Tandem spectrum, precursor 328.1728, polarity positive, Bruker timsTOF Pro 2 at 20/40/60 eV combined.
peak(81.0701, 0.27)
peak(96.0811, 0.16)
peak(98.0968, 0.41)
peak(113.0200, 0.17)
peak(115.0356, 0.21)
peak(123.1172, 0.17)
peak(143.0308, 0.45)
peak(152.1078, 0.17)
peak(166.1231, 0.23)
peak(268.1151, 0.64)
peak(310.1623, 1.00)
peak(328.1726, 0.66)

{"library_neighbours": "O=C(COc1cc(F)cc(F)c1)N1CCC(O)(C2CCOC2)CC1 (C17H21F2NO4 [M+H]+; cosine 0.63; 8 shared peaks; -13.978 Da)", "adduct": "[M+H]+", "candidate_formulas": "C17H23F2NO3 (+2.8 ppm), C17H26FNO2S (-4.0 ppm), C15H20F3N5 (-4.8 ppm), C12H24ClF2N5O (+5.4 ppm); 30 CHNOPSFCl formulas within 10 ppm", "formula": "C17H23F2NO3", "precursor_ion": "C17H24F2NO3+", "neutral_losses": "H2O (water) to 310.1623", "smiles": "CC(O)CC1CCCCCN1C(=O)COc1ccc(F)cc1F"}
